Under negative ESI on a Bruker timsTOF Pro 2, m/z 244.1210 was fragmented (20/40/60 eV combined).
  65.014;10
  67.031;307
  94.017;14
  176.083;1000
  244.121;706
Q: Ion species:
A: [M-H]-
Q: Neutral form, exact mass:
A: 245.1277
Q: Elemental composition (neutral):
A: C12H15N5O
Q: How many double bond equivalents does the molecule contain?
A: 8
Q: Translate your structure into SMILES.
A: N1(C(=O)c2ccn[nH]2)CCCC(n2cccn2)C1
